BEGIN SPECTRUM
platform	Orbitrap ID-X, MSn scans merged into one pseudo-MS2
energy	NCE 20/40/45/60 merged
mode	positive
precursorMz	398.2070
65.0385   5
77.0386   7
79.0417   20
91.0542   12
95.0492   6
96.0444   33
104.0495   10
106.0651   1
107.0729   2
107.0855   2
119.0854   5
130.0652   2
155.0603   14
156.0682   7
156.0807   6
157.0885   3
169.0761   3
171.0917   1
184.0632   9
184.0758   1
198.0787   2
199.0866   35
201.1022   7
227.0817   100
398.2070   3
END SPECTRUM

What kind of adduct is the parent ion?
[M+H]+
Monoisotopic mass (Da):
397.2002
Key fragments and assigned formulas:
227.0817 C13H11N2O2+, 199.0866 C12H11N2O+, 96.0444 C5H6NO+
Write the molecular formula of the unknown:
C22H27N3O4
DBE:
11
Q: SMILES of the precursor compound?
Cc1cc(Oc2ccncc2)ccc1NC(=O)NCC12CCC(CO)(CC1)OC2
